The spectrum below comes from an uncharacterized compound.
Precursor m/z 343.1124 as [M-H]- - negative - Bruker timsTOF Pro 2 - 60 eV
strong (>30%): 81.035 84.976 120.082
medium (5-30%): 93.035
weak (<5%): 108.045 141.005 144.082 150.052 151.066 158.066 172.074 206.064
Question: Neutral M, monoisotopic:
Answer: 344.1195
Question: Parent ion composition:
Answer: C18H19N2O3S-
Question: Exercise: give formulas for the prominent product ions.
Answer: 120.082 C8H10N-, 84.976 C3HOS-, 81.035 C5H5O-
Question: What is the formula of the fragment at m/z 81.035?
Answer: C5H5O-
Question: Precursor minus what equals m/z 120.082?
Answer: C10H9NO3S
Question: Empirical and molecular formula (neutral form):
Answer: C18H20N2O3S
Question: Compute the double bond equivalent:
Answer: 10
Question: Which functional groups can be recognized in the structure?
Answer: amide; thioether; benzene ring; furan
Question: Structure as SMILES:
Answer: Cc1ccc(C(=O)N2CSCC2C(=O)Nc2cccc(C)c2C)o1
